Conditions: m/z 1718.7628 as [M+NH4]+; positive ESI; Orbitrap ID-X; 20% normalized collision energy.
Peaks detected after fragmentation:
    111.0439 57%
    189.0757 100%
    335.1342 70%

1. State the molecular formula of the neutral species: C77H120O41
2. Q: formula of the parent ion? C77H124NO41+
3. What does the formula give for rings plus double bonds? 18
4. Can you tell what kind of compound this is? Prenol lipids / Terpene glycosides
5. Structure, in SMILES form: C1(O)C(OC2C(OC(=O)C34CCC(C)(C)CC3C3=CCC5C6(C)CCC(OC7OC(C(=O)O)C(O)C(OC8OCC(O)C(O)C8O)C7OC7OC(CO)C(O)C(O)C7O)C(C)(C=O)C6CCC5(C)C3(C)CC4)OC(C)C(OC(C)=O)C2O)OC(C)C(OC2OCC(O)C(OC3OCC(O)C(O)C3O)C2O)C1OC1OC(CO)C(O)C(O)C1O
